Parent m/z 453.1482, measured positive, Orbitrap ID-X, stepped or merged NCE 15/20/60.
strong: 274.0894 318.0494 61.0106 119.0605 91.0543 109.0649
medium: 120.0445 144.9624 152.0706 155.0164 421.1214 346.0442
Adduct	[M+H]+
Fragments	274.0894 C15H16NO2S+; 109.0649 C7H9O+; 91.0543 C7H7+
Diagnostic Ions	91.0543 = benzyl/tropylium
Formula	C24H24N2O5S
Groups	ester; amide; methoxy; sulfonamide; benzene ring
Smiles	COC(=O)c1ccccc1NC(=O)C(Cc1ccccc1)NS(=O)(=O)c1ccc(C)cc1
